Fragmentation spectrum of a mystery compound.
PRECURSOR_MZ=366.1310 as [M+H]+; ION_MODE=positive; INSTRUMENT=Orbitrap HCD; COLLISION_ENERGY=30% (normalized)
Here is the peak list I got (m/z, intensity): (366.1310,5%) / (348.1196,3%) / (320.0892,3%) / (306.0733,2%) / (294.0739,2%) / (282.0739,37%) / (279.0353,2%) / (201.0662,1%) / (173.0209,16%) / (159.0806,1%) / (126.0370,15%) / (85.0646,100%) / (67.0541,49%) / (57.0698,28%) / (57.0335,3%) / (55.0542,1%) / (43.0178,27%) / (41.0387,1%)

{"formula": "C19H18F3NO3", "smiles": "FC(F)(F)c1cccc(C(=O)Nc2ccc(OCC3CCCO3)cc2)c1"}
